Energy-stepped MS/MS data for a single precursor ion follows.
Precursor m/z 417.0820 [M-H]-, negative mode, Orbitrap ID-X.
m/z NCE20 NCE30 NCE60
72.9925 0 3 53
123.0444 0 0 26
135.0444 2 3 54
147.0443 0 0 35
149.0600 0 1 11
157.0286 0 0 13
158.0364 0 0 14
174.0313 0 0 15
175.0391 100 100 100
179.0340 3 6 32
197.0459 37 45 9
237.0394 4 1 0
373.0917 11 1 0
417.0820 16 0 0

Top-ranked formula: C20H18O10. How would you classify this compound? Phenylpropanoids and polyketides / Cinnamic acids and derivatives. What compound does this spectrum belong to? Salvianolic acid D. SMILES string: O=C(O)Cc1c(C=CC(=O)OC(Cc2ccc(O)c(O)c2)C(=O)O)ccc(O)c1O.
